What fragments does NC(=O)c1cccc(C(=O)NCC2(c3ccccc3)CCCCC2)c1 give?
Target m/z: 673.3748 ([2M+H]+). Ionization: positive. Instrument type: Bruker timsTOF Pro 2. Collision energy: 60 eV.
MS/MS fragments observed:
91.054 24 C7H7+
95.086 5 C7H11+
105.070 8 C8H9+
122.060 3 C7H8NO+
148.040 28 C8H6NO2+
165.066 100 C8H9N2O2+
173.134 3 C13H17+
337.191 20 C21H25N2O2+
CCS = 263.7
